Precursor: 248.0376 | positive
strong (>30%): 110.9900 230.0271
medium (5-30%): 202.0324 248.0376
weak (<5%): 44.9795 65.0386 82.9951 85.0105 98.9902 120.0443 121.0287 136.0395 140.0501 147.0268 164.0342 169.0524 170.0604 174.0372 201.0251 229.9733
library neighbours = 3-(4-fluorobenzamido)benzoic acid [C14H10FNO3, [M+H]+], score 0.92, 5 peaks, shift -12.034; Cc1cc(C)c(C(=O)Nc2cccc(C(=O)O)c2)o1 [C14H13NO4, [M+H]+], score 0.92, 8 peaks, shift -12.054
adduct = [M+H]+
neutral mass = 247.0303
candidate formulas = C12H9NO3S (0.0 ppm), C6H8F3NO6 (-0.2 ppm), C10H3F2N5O (-1.0 ppm), C7H12F3NOS2 (-3.7 ppm); 13 CHNOPSFCl formulas within 5 ppm
formula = C12H9NO3S
neutral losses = H2O (water) to 230.0271; CH2O2 (formic acid (or H2O + CO)) to 202.0324
groups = carboxylic acid; amide; benzene ring; thiophene
smiles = O=C(O)c1cccc(NC(=O)c2cccs2)c1
instrument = Orbitrap ID-X
collision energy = merged NCE 20/30/60
